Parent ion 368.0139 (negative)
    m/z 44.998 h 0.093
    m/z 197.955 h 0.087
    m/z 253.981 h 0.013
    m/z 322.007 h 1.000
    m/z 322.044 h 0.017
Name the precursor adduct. [M+HCOO]-
Deduce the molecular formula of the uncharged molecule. C14H14BrNO3
Which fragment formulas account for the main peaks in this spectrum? 322.007 C14H13BrNO3-
RDBE: 8
Which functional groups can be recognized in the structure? amide; alcohol; benzene ring; furan; aryl bromide
Identify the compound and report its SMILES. O=C(NCCC(O)c1ccoc1)c1cccc(Br)c1
Instrument: Orbitrap ID-X
CE: 20% (normalized)
